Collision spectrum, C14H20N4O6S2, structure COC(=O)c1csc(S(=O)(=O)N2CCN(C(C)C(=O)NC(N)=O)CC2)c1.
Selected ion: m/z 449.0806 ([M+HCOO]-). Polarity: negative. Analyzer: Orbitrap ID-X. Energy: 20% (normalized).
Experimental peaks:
Major [>30%]: [403.075 [C14H19N4O6S2-] 360.069 [C13H18N3O5S2-]]
Moderate [5-30%]: [41.998 [CNO-]]
Minor [<5%]: [316.079 [C12H18N3O3S2-] 296.106 156.012 [C6H6NO2S-]]
